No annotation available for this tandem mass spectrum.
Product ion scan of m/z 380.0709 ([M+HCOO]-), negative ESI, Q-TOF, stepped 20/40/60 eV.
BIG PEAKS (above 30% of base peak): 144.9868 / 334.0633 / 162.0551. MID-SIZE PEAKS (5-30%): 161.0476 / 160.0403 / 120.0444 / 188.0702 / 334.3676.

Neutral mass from [M+HCOO]-: 380.0709 - 44.9982 = 335.0727 Da.
Tolerance 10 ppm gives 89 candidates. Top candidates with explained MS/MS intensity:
C18H13N3O2S -0.4 ppm, 98%
C12H12F3N3O5 -0.6 ppm, 98%
C17H15ClFNO3 +0.7 ppm, 98%
C13H14ClN7S +2.1 ppm, 98%
C11H13N9S2 -2.5 ppm, 98%
Fragment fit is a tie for C17H15ClFNO3 and C11H13N9S2. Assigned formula C17H15ClFNO3 (+0.7 ppm, RDBE 10).
Peak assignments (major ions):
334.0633 C17H14ClFNO3-, loss of formic acid from the adduct (CH2O2)
162.0551 C9H8NO2-, loss of C9H8ClFO3
160.0403 C9H6NO2-, loss of C9H10ClFO3
144.9868 C6H3ClFO-, loss of C12H13NO4
120.0444 C7H6NO-, loss of C11H10ClFO4
Product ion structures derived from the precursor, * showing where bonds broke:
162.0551 *Oc1ccc2c(c1)NC(=O)CC2
160.0403 *Oc1ccc2c(c1)NC(=O)CC2
144.9868 *Oc1ccc(F)cc1Cl
Match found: C17H15ClFNO3 / O=C1CCc2ccc(OCCOc3ccc(F)cc3Cl)cc2N1
